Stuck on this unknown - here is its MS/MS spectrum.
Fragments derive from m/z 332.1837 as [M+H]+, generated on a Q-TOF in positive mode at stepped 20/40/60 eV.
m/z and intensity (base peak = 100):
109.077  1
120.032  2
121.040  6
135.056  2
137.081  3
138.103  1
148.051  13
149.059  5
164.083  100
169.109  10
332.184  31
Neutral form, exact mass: 331.1757
The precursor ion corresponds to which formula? C15H22N7O2+
Assigned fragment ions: 169.109 C7H13N4O+; 164.083 C8H10N3O+; 148.051 C7H6N3O+; 121.040 C6H5N2O+
State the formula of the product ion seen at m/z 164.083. C8H10N3O+
Identify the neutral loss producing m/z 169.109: C8H9N3O
Write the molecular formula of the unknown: C15H21N7O2
What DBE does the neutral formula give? 9
Structural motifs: methoxy; aniline nitrogen; urea; pyridine; pyrrolidine
Which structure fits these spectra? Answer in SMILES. COC1CN(C(=O)Nc2cncc(N(C)C)c2)CC1c1c[nH]nn1
